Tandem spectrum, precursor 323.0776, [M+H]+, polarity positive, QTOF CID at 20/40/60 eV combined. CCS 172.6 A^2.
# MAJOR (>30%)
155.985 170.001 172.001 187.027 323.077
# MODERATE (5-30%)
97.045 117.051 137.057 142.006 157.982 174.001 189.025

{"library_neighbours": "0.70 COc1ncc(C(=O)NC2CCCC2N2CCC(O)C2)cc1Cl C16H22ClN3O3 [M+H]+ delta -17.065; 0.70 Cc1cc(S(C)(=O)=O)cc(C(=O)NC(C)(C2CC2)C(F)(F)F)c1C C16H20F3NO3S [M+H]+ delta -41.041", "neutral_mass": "322.0696", "candidate_formulas": "C8H20ClN2O7P (+2.0 ppm), C13H14ClF3N2O2 (+2.3 ppm), C8H21Cl2N4O3P (-7.8 ppm), C8H17ClF2N4O3S (+7.8 ppm); 83 CHNOPSFCl formulas within 10 ppm", "formula": "C13H14ClF3N2O2", "fragments": "187.027 C7H8ClN2O2+; 170.001 C7H5ClNO2+; 155.985 C6H3ClNO2+; 142.006 C6H5ClNO+; 137.057 C6H8F3+; 117.051 C6H7F2+; 97.045 C6H6F+", "smiles": "COc1ncc(C(=O)NC(C)(C2CC2)C(F)(F)F)cc1Cl"}
